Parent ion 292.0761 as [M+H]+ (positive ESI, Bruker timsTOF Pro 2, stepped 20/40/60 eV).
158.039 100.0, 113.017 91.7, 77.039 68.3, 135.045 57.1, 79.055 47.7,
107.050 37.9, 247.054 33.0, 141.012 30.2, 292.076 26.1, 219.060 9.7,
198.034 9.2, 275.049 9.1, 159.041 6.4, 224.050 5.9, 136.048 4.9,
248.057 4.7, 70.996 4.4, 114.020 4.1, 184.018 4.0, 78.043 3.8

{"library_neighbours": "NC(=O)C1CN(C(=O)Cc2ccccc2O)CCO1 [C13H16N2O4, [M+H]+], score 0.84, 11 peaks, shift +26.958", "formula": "C13H13N3O3S", "smiles": "NC(=O)Cc1csc(NC(=O)C2CC2c2ccco2)n1", "name": "N-[4-(carbamoylmethyl)-1,3-thiazol-2-yl]-2-(furan-2-yl)cyclopropane-1-carboxamide"}
